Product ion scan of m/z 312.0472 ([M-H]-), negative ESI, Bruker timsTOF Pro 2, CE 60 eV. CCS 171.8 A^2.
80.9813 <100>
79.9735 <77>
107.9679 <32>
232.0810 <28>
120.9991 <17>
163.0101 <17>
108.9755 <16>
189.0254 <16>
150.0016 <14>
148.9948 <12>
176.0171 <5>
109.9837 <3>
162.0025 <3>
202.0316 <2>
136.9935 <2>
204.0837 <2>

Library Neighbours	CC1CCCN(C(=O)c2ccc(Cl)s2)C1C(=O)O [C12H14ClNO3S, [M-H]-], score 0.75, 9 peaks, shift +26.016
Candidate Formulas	C14H16ClNO3S (+1.7 ppm), C8H11F3N5O3P (-2.2 ppm), C10H14F2NO6P (+5.7 ppm); 71 CHNOPSFCl formulas within 10 ppm
Formula	C14H16ClNO3S
Smiles	c1(C(=O)N2C(C(=O)O)CC3CCCCC32)ccc(Cl)s1
Name	1-(5-chlorothiophene-2-carbonyl)-octahydro-1H-indole-2-carboxylic acid
